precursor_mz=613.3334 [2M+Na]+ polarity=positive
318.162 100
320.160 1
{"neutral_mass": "295.1718", "formula": "C15H25N3OS", "precursor_ion": "C30H50N6NaO2S2+", "fragments": "318.162 C15H25N3NaOS+", "instrument": "Bruker timsTOF Pro 2", "collision_energy": "40 eV", "ccs": "240.7"}
